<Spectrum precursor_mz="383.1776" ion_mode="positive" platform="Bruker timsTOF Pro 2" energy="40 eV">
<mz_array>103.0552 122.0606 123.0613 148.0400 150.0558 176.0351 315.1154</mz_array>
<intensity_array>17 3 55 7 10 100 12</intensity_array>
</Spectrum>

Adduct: [M+H]+
Neutral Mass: 382.1693
Formula: C22H23FN2O3
Smiles: O=C1COc2cc(C(=O)N(CCc3ccc(F)cc3)C3CCCC3)ccc2N1
Name: N-cyclopentyl-N-[2-(4-fluorophenyl)ethyl]-3-oxo-3,4-dihydro-2H-1,4-benzoxazine-7-carboxamide
